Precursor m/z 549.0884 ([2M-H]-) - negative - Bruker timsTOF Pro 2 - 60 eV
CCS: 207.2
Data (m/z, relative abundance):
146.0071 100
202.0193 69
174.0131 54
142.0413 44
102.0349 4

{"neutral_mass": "275.0477", "precursor_ion": "C22H17N10O4S2-", "fragments": "202.0193 C8H4N5S-", "formula": "C11H9N5O2S", "rdbe": "10", "groups": "carboxylic acid, thioether, benzene ring, pyrimidine", "smiles": "O=C(O)CCSc1nc2ccccc2c2nnnn12"}
